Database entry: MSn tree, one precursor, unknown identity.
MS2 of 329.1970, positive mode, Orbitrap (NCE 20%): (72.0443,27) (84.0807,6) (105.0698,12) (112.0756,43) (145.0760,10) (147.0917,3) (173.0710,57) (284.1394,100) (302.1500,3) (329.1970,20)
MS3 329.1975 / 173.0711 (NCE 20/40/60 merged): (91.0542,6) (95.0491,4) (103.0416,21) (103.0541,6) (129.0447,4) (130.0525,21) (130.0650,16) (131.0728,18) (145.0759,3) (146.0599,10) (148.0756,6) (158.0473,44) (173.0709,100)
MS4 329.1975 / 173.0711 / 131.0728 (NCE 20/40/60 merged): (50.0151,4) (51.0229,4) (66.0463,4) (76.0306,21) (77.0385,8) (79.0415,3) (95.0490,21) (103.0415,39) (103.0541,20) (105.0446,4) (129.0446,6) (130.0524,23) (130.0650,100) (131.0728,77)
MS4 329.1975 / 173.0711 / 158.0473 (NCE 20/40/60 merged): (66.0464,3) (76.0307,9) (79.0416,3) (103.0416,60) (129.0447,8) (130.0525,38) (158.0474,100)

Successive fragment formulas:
C18H25N4O2+, minus C8H16N2O gives C10H9N2O+, minus CNO gives C9H9N+
C18H25N4O2+, minus C8H16N2O gives C10H9N2O+, minus CH3 gives C9H6N2O+
adduct	[M+H]+
formula	C18H24N4O2
smiles	Cc1ccccc1Cc1noc(C2CCN(C(=O)N(C)C)CC2)n1
